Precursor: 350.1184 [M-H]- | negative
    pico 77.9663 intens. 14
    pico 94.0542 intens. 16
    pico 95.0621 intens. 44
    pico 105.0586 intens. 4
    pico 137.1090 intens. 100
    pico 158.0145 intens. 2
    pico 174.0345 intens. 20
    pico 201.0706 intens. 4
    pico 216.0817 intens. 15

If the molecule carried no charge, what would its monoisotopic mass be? 351.1253
Neutral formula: C16H21N3O4S
Label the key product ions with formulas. 174.0345 C5H8N3O2S-; 137.1090 C8H13N2-; 95.0621 C5H7N2-
SMILES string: Cc1nn(C(C)C)c(C)c1S(=O)(=O)Nc1cccc(C(=O)O)c1C
What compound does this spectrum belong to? 3-[3,5-dimethyl-1-(propan-2-yl)-1H-pyrazole-4-sulfonamido]-2-methylbenzoic acid
Instrument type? Bruker timsTOF Pro 2
Which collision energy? 60 eV
Collision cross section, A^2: 176.8
